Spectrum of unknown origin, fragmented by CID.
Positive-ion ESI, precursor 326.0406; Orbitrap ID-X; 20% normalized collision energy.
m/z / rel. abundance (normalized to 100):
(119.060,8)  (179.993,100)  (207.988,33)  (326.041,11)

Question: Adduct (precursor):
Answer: [M+H]+
Question: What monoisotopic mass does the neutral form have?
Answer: 325.0344
Question: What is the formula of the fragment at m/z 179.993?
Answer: C8H6NS2+
Question: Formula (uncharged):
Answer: C16H11N3OS2
Question: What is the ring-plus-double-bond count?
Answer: 13
Question: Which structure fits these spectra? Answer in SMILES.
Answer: c1ccc(-c2noc(Cc3nc(-c4cccs4)cs3)n2)cc1
